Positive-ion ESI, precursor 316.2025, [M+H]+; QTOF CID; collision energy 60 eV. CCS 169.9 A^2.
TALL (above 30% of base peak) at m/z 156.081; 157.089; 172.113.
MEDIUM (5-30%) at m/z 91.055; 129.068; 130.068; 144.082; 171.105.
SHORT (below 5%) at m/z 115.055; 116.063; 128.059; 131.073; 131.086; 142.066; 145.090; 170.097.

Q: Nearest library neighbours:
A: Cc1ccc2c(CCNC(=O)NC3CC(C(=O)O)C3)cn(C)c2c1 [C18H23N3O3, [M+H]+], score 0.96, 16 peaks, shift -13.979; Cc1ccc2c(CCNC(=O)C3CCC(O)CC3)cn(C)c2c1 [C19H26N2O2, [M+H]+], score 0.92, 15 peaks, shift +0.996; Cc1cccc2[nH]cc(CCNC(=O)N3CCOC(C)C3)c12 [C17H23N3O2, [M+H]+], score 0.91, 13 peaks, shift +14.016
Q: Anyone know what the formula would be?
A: C18H25N3O2
Q: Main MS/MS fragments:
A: 172.113 C12H14N+, 171.105 C12H13N+, 157.089 C11H11N+, 156.081 C11H10N+, 144.082 C10H10N+
Q: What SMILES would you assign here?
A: Cc1ccc2c(CCNC(=O)NC3CCOCC3)cn(C)c2c1
